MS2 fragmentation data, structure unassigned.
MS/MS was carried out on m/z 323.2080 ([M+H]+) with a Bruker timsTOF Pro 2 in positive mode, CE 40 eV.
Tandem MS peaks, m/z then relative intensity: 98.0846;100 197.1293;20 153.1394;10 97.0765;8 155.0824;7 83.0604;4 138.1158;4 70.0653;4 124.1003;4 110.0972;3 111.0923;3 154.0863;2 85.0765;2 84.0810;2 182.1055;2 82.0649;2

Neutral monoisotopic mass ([M+H]+): 323.2080 - 1.0073 = 322.2007 Da
The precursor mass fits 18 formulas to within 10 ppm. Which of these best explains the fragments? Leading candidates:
C16H26N4O3 +0.7 ppm, 94%
C11H27ClN8O +3.4 ppm, 81%
C10H27N8O2P +3.9 ppm, 95%
C9H23FN10O2 +5.5 ppm, 95%
C14H23FN8 -7.0 ppm, 79%
Candidate C16H26N4O3 preferred (+0.7 ppm, RDBE 6); candidates such as C10H27N8O2P achieve the same coverage only with more heteroatom kinds.
Diagnostic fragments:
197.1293 C10H17N2O2+, loss of C6H10N2O
155.0824 C7H11N2O2+, loss of C9H16N2O
153.1394 C9H17N2+, loss of C7H10N2O3
98.0846 C5H10N2+, loss of C11H17N2O3
97.0765 C5H9N2+, loss of C11H18N2O3
Pieces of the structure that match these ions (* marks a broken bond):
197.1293 *CN1CCN(C2CC(C)OC2=O)CC1
98.0846 *CN1CCN(*)CC1
97.0765 *CN1CCN(*)CC1
Verdict: CC1CC(N2CCN(Cc3noc(C(C)(C)C)n3)CC2)C(=O)O1 (formula C16H26N4O3).
